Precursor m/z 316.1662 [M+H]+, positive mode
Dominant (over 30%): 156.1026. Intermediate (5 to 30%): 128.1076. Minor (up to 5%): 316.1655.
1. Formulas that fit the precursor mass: C11H27Cl2N5O (-1.1 ppm), C17H21N3O3 (+2.0 ppm), C15H18FN7 (-5.9 ppm), C12H27FNO5P (-6.9 ppm), C12H19F2N7O (-9.5 ppm); 34 CHNOPSFCl formulas within 10 ppm
2. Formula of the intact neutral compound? C17H21N3O3
3. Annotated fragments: 156.1026 C8H14NO2+; 128.1076 C7H14NO+
4. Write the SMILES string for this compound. COC(=O)C1CCCCN1Cc1nc(Cc2ccccc2)no1
5. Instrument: Bruker timsTOF Pro 2
6. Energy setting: 20 eV
7. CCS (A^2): 174.3
